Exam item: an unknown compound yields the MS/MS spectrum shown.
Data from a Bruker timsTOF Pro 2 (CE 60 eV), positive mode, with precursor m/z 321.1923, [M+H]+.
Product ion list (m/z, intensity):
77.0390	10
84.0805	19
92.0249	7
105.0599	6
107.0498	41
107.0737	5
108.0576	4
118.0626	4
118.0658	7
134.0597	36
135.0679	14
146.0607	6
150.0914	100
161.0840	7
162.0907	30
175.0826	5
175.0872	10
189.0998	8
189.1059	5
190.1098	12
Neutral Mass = 320.1848
Precursor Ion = C16H25N4O3+
Diagnostic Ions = 77.0390 = phenyl
Formula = C16H24N4O3
Rdbe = 7
Smiles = CNC(=O)NC(=O)C(C)N1CCN(c2cccc(OC)c2)CC1
